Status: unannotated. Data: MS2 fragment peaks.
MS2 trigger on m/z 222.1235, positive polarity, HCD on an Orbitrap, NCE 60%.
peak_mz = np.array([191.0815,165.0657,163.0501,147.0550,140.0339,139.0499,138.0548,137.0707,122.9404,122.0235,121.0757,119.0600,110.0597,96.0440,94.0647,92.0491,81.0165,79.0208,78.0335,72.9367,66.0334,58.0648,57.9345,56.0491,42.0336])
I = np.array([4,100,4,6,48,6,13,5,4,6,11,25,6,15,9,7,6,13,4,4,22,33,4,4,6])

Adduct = [M+H]+
Formula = C11H15N3O2
Smiles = OC(=O)c1ccnc(N2CCN(C)CC2)c1
